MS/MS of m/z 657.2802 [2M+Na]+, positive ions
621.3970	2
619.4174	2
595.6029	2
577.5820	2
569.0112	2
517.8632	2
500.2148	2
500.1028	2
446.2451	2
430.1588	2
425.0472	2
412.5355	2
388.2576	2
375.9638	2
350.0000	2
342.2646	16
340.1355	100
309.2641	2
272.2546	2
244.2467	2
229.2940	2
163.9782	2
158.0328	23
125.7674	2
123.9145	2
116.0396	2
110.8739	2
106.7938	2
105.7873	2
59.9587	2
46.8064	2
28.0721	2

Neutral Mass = 317.1463
Formula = C13H18F3N5O
Fragments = 340.1355 C13H18F3N5NaO+; 158.0328 C6H5N3NaO+
Smiles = Cc1nnccc1NC(=O)N1CCN(CC(F)(F)F)C(C)C1
Instrument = Bruker timsTOF Pro 2
Collision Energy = stepped 20/40/60 eV
Ccs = 281.8
